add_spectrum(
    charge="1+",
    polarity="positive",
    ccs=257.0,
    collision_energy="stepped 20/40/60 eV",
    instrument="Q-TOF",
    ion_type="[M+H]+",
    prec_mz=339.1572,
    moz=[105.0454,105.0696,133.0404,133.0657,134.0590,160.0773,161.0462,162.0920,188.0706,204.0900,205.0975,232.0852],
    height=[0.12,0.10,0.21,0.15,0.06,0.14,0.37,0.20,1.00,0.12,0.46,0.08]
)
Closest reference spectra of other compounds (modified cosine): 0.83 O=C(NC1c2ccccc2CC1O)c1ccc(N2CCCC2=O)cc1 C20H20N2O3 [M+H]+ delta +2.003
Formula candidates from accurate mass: C17H18N6O2 (+2.4 ppm), C10H23N6O5P (+9.4 ppm), C22H18N4 (-9.5 ppm); 55 CHNOPSFCl formulas within 10 ppm
Which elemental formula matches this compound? C17H18N6O2
Q: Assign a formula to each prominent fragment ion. 205.0975 C11H13N2O2+, 188.0706 C11H10NO2+, 161.0462 C7H5N4O+
Can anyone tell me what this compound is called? 2-(N-methyl-1-{3-methyl-3H-[1,2,3]triazolo[4,5-b]pyridin-6-yl}formamido)-N-(4-methylphenyl)acetamide
In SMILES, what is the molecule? Cc1ccc(NC(=O)CN(C)C(=O)c2cnc3c(c2)nnn3C)cc1
